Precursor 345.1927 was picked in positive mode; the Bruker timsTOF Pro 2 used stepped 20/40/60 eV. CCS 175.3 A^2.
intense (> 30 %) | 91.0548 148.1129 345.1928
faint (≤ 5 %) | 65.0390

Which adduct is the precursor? [M+H]+
Assigned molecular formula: C18H24N4O3
Assign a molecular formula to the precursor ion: C18H25N4O3+
Which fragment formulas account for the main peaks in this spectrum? 148.1129 C10H14N+, 91.0548 C7H7+
Which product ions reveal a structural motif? 91.0548 = benzyl/tropylium
2D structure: C1COC(c2nnc(C)o2)CN1C(=O)C(C)N(C)Cc1ccccc1
